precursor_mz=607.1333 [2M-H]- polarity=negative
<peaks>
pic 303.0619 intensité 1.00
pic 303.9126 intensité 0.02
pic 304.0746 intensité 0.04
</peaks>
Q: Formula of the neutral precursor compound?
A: C12H14F2N2O3S
Q: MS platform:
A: Bruker timsTOF Pro 2
Q: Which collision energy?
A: 20 eV
Q: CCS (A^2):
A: 231.8
